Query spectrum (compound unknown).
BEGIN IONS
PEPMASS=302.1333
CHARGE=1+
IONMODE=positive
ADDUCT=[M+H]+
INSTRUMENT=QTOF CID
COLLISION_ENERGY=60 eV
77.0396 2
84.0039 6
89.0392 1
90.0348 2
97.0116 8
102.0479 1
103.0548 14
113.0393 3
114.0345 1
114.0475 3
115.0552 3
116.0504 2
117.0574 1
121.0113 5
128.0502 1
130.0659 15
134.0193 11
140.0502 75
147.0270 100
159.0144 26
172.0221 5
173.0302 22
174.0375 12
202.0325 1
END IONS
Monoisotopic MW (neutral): 301.1249. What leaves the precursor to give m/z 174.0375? C6H12N2O. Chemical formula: C16H19N3OS. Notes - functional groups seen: amide, tertiary amine, pyridine, piperazine, thiophene. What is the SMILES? Cc1nc(-c2ccsc2)ccc1C(=O)N1CCN(C)CC1.
